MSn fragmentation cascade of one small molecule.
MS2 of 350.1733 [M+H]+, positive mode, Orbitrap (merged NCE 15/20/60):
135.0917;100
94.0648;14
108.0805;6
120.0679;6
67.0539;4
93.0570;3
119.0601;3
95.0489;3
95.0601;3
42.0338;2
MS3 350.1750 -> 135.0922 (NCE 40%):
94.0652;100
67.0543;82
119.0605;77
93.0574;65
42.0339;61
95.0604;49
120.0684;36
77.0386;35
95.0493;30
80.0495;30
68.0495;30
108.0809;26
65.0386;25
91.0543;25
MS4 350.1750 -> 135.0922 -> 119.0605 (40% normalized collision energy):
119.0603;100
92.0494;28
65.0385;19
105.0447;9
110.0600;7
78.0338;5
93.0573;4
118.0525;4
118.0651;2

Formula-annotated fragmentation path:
C17H25ClN5O+ -(C9H14ClN3O)-> C8H11N2+ -(CH4)-> C7H7N2+
FORMULA: C17H24ClN5O
SMILES: n1c(C2CC2)c(CNC2CC(Cn3cc(Cl)cn3)CC2O)cn1C
